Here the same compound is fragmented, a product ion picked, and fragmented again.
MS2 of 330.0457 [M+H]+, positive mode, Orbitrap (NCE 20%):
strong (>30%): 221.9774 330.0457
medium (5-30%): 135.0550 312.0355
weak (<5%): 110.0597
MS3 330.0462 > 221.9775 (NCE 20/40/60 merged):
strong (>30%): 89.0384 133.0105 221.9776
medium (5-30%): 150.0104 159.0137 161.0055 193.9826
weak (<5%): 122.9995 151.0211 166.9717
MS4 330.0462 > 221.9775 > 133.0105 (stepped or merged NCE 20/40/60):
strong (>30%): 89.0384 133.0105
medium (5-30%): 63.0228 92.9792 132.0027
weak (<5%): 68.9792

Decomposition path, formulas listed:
C16H13ClN3OS+ -(C6H8N2)-> C10H5ClNOS+
Formula	C16H12ClN3OS
Smiles	O=C(NCc1ccccn1)c1sc(Cl)nc1-c1ccccc1
